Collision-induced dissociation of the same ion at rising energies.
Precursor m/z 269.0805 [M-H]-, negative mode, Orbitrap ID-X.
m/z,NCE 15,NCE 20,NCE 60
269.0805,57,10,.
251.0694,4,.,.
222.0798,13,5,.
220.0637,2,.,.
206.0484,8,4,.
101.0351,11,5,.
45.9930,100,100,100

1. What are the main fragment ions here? 222.0798 C11H13ClN3-; 101.0351 C3H5N2O2-; 45.9930 NO2-
2. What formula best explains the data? C11H15ClN4O2
3. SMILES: C(=C(NC)N(CC)Cc1ccc(Cl)nc1)[N+](=O)[O-]
4. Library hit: Nitenpyram
